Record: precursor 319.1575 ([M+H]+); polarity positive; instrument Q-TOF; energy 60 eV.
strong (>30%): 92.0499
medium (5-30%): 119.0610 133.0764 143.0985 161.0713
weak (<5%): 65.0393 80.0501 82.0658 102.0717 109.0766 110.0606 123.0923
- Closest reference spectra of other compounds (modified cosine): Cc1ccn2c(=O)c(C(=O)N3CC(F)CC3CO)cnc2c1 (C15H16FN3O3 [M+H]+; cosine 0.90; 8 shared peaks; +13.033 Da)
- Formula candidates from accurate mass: C16H19FN4O2 (+3.2 ppm), C17H28Cl2O (-4.7 ppm), C13H23ClF4N2 (+5.1 ppm); 37 CHNOPSFCl formulas within 10 ppm
- Provide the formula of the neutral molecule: C16H19FN4O2
- Key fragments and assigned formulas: 161.0713 C9H9N2O+, 143.0985 C7H12FN2+, 133.0764 C8H9N2+, 92.0499 C6H6N+
- SMILES: C1(CNC)CC(F)CN1C(=O)c1cnc2ccc(C)cn2c1=O
